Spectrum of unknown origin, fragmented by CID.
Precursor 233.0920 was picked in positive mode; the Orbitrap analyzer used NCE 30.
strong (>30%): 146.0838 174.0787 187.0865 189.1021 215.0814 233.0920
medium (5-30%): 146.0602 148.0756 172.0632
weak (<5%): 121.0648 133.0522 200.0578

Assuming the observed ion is [M+H]+, M is 233.0920 - 1.0073 = 232.0847 Da.
5 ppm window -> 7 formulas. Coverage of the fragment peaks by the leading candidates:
C12H12N2O3 -0.3 ppm, 100%
C10H14F2N2S +0.6 ppm, 9%
C9H16ClF3O +2.4 ppm, 1%
C7H13ClN6O +3.4 ppm, 5%
C6H13N6O2P +4.2 ppm, 45%
With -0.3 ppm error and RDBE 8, C12H12N2O3 fits the fragments better than the alternatives.
Going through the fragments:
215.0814 C12H11N2O2+, loss of water (H2O)
200.0578 C11H8N2O2+, loss of CH5O
189.1021 C11H13N2O+, loss of carbon dioxide (CO2)
187.0865 C11H11N2O+, loss of formic acid (or H2O + CO) (CH2O2)
174.0787 C10H10N2O+, loss of C2H3O2
172.0632 C10H8N2O+, loss of C2H5O2
146.0838 C9H10N2+, loss of C3H3O3
Pieces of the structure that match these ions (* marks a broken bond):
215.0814 *C(=O)c1cc(C)n(-c2ccc(OC)cc2)n1
200.0578 *c1ccc(-n2nc(C(=O)O)cc2C)cc1
189.1021 *c1cc(C)n(-c2ccc(OC)cc2)n1
187.0865 *c1cc(C)n(-c2ccc(OC)cc2)n1
Note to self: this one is COc1ccc(-n2nc(C(=O)O)cc2C)cc1, C12H12N2O3.
